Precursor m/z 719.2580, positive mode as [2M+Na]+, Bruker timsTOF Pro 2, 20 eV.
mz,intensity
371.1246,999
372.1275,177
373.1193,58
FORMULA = C17H21ClN4O2
